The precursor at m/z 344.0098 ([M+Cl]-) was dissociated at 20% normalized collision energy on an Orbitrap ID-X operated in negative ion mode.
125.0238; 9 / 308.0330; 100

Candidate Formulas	C14H12ClNO5 (0.0 ppm), C13H12NO6P (+0.6 ppm), C10H10F3N3O3S (+2.9 ppm), C21H5F2N (+4.5 ppm); 35 CHNOPSFCl formulas within 5 ppm
Formula	C14H12ClNO5
Fragments	308.0330 C14H11ClNO5-; 125.0238 C6H5O3-
Rdbe	9
Groups	amide, methoxy, benzene ring, aryl chloride
Smiles	COc1ccc(NC(=O)c2cc(=O)c(OC)co2)cc1Cl
